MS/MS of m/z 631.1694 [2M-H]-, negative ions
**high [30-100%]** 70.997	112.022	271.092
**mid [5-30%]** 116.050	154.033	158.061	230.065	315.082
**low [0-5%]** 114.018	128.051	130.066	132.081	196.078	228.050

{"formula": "C16H16N2O3S", "smiles": "Cc1nc(C)c(C(=O)N2CC(CC(=O)O)c3ccccc32)s1", "instrument": "Bruker timsTOF Pro 2", "collision_energy": "60 eV", "ccs": "240.6"}
